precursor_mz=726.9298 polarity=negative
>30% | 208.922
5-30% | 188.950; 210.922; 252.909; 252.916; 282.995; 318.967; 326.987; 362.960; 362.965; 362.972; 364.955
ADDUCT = [2M-H]-
FORMULA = C12H10Cl2N2O5S
INSTRUMENT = Bruker timsTOF Pro 2
COLLISION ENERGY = 40 eV
CCS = 236.7
